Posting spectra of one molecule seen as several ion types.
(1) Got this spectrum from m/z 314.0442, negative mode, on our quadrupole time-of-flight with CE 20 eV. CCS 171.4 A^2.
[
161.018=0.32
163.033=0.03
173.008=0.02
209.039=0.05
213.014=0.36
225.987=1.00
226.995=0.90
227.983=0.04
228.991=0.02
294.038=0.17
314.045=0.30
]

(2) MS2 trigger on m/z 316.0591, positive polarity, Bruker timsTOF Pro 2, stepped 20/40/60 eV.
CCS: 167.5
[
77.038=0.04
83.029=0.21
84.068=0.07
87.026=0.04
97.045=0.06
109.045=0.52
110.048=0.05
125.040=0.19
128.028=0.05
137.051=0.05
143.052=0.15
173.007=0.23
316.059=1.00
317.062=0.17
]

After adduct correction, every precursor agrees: 315.0515 from 314.0442 as [M-H]-; 315.0518 from 316.0591 as [M+H]+.
formula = C12H14FN3O2S2
fragments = from the [M+H]+ precursor, 173.007 C7H6FO2S+, 128.028 C4H6N3S+, 109.045 C7H6F+, 97.045 C6H6F+, 77.038 C6H5+
name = 2-fluoro-4-methyl-N-[5-(propan-2-yl)-1,3,4-thiadiazol-2-yl]benzene-1-sulfonamide
smiles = Cc1ccc(S(=O)(=O)Nc2nnc(C(C)C)s2)c(F)c1
